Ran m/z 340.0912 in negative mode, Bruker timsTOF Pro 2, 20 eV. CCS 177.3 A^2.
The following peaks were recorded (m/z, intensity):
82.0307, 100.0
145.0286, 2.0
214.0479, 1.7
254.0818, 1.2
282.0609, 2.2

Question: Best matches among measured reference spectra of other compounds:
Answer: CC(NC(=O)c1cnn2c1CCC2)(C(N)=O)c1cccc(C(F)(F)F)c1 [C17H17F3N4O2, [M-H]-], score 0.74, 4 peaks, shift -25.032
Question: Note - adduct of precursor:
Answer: [M-H]-
Question: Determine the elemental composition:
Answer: C15H14F3N3O3
Question: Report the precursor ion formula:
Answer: C15H13F3N3O3-
Question: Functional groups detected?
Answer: amide, benzene ring, trifluoromethyl
Question: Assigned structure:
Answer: Cc1cc(C(=O)NC(C)(C(N)=O)c2cccc(C(F)(F)F)c2)no1
